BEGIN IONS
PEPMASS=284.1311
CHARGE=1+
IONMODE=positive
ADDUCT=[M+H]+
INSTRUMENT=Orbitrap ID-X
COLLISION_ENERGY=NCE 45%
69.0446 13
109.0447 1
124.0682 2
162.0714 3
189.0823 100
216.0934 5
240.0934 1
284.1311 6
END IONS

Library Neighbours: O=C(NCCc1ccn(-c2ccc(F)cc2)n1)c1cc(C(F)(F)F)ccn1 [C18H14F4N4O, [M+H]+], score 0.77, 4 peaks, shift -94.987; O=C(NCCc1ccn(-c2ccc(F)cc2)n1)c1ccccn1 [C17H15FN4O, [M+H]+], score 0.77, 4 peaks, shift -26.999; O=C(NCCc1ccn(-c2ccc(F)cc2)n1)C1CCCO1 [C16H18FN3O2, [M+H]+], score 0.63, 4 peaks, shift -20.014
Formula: C15H14FN5
Fragments: 216.0934 C12H11FN3+; 69.0446 C3H5N2+
Groups: aniline nitrogen, benzene ring, imidazole, pyrimidine, aryl fluoride
Smiles: CCc1cc(Nc2cc(-n3ccnc3)ncn2)ccc1F
